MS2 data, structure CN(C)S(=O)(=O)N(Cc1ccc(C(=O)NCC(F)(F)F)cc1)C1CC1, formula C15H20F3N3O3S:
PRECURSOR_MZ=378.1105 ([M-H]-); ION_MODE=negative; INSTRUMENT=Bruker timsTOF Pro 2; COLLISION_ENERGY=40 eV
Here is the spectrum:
data <- data.frame(mz = c(63.9631, 64.9712, 68.9964, 76.0006, 86.0052, 103.9963, 108.0130, 119.0051, 124.0017, 147.0493, 163.0546, 195.0521, 214.0508, 215.0595, 219.0955, 235.0697, 255.0755, 259.1069, 269.0901, 378.1106),
  intensity = c(8, 8, 5, 5, 15, 32, 37, 5, 8, 11, 100, 20, 4, 59, 5, 9, 64, 5, 10, 9),
  ion = c("O2S-", "HO2S-", "CF3-", "C2F2N-", "C3HFNO-", NA, "C2H6NO2S-", NA, "C3HF3NO-", NA, "C5H11N2O2S-", NA, NA, NA, NA, NA, "C12H10F3N2O-", "C12H14F3N2O-", "C13H12F3N2O-", "C15H19F3N3O3S-"))
CCS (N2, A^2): 188.7
